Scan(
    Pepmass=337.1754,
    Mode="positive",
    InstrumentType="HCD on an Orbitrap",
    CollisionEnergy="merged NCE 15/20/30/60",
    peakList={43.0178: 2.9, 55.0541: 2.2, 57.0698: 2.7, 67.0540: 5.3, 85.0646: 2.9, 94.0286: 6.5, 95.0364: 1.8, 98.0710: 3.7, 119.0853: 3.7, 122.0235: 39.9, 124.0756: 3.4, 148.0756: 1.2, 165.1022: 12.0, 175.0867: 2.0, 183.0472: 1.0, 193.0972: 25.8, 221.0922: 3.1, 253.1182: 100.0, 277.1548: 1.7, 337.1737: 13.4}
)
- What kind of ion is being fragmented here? [M+H]+
- Elemental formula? C17H24N2O5
- Fragment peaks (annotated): 253.1182 C12H17N2O4+, 193.0972 C10H13N2O2+, 122.0235 C6H4NO2+
- How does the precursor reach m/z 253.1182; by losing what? C5H8O
- Characteristic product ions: 57.0698 = butyl cation
- Resolved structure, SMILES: COC(=O)C(NC(=O)c1ccnc(OC2CCOCC2)c1)C(C)C
